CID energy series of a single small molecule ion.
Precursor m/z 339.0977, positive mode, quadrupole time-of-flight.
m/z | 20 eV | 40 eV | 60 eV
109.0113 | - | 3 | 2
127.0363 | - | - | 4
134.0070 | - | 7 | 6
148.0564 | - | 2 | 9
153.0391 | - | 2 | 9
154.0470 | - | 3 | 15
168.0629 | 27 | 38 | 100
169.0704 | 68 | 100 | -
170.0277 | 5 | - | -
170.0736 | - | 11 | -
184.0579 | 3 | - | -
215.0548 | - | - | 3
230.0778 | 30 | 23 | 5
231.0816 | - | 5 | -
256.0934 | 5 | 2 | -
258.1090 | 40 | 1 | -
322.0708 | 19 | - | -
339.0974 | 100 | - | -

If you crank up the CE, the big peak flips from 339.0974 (C16H17F2N2O2S+) to 168.0629 (C9H8F2N+).
{"adduct": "[M+H]+", "fragments": "322.0708 C16H14F2NO2S+; 258.1090 C16H14F2N+; 230.0778 C14H10F2N+; 168.0629 C9H8F2N+; 154.0470 C8H6F2N+", "formula": "C16H16F2N2O2S", "smiles": "NS(=O)(=O)c1ccccc1CN1CCCc2cc(F)c(F)cc21"}
